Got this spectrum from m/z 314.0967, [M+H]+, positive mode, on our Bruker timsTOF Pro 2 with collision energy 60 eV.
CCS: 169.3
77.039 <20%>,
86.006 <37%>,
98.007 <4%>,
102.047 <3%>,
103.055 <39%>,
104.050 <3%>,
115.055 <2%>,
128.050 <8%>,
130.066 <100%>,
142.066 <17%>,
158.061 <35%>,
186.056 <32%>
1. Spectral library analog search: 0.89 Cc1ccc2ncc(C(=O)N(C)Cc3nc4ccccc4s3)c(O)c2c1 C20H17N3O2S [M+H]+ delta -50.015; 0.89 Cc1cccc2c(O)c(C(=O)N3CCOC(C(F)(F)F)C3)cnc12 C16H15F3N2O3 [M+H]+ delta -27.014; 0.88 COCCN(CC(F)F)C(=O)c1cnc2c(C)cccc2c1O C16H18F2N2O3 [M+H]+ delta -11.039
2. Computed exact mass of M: 313.0885
3. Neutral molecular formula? C16H15N3O2S
4. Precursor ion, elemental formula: C16H16N3O2S+
5. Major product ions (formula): 186.056 C11H8NO2+; 158.061 C10H8NO+; 130.066 C9H8N+; 86.006 C3H4NS+; 77.039 C6H5+
6. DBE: 11
7. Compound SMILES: Cc1cccc2c(O)c(C(=O)N(C)Cc3nccs3)cnc12
